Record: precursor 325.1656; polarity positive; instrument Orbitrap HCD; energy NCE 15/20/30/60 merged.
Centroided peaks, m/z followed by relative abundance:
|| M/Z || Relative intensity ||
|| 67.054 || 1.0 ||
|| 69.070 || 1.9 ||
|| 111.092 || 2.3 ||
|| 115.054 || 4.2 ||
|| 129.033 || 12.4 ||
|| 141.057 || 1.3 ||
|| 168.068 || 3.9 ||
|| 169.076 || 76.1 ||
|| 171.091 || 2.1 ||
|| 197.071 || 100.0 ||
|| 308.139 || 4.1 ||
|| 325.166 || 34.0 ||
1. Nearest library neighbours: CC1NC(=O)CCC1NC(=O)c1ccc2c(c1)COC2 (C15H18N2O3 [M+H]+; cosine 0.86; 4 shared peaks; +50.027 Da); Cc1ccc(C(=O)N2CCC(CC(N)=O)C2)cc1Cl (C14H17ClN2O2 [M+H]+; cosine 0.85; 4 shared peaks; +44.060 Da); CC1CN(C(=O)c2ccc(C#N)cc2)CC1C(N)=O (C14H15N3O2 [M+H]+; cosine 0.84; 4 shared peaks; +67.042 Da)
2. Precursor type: [M+H]+
3. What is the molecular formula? C18H20N4O2
4. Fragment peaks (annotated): 308.139 C18H18N3O2+, 197.071 C12H9N2O+, 169.076 C11H9N2+, 168.068 C11H8N2+, 129.033 C9H5O+
5. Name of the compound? rac-N-[(1R,3S)-3-carbamoylcyclopentyl]-4-(6-methylpyridazin-3-yl)benzamide
6. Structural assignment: c1cc(-c2ccc(C)nn2)ccc1C(=O)NC1CCC(C(N)=O)C1
